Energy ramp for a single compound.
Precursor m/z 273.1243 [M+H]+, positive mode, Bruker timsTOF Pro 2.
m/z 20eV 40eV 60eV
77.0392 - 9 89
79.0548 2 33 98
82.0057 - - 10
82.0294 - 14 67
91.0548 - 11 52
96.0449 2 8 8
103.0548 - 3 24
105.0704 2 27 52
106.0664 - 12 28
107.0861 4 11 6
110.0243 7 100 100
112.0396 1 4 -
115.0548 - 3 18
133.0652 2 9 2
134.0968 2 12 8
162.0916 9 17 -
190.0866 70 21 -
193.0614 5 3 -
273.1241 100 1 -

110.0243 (C5H4NO2+) becomes the base peak at high energy, while 273.1241 (C15H17N2O3+) holds that role at low energy.
formula	C15H16N2O3
smiles	o1nc(CN2C(=O)C3C4C=CC(CC4)C3C2=O)cc1C
name	4-[(5-methyl-1,2-oxazol-3-yl)methyl]-4-azatricyclo[5.2.2.0,2,6]undec-8-ene-3,5-dione
